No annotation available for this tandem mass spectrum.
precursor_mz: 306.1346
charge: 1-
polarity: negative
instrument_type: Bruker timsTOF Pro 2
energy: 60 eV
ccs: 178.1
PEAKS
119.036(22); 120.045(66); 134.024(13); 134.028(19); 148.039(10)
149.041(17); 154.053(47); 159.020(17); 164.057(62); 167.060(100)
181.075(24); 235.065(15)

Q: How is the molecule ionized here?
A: [M-H]-
Q: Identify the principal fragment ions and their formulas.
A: 164.057 C6H6N5O-; 159.020 C6HN5O-; 148.039 C6H4N4O-; 134.024 C5H2N4O-; 119.036 C5H3N4-
Q: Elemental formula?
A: C17H17N5O
Q: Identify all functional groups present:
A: benzene ring, pyrazole, pyrimidine
Q: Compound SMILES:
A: Cn1ncc2c(=O)[nH]c(N3Cc4ccccc4C4(CC4)C3)nc21
